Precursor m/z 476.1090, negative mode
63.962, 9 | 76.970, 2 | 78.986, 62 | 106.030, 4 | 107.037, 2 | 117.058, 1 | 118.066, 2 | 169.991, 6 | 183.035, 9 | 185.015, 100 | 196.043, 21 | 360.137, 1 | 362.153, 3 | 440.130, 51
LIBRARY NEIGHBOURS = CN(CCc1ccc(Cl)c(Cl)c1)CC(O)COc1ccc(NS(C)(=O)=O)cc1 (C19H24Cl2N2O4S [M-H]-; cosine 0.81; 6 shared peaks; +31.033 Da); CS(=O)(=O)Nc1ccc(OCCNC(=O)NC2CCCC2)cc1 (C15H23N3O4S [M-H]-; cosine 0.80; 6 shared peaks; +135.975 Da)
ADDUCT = [M+Cl]-
FORMULA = C19H27N3O5S2
FRAGMENTS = 440.130 C19H26N3O5S2-, 196.043 C9H10NO2S-, 78.986 CH3O2S-
RDBE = 8
GROUPS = tertiary amine; aniline nitrogen; sulfonamide; benzene ring
SMILES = c1(NS(C)(=O)=O)ccc(CCN(C)CCOc2ccc(NS(C)(=O)=O)cc2)cc1
NAME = Dofetilide
INSTRUMENT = Orbitrap ID-X, MSn scans merged into one pseudo-MS2
COLLISION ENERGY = NCE 15/20/40/60 merged
